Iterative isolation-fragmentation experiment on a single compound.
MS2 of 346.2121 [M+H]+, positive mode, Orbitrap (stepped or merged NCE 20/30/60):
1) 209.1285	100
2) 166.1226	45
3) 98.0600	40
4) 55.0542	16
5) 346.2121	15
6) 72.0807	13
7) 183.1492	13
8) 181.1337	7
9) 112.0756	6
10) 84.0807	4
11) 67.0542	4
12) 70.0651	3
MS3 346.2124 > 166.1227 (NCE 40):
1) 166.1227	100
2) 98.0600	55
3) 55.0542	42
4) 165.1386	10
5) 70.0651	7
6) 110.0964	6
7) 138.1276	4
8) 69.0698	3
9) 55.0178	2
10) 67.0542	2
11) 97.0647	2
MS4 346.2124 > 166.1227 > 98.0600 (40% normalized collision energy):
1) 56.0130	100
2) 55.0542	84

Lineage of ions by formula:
C19H28N3O3+ -(C9H12N2O2)-> C10H16NO+ -(C5H8)-> C5H8NO+
- Which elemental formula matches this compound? C19H27N3O3
- What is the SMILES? N1(C(=O)C2CCN(C(=O)NCCc3cccc(O)c3)CC2)CCCC1
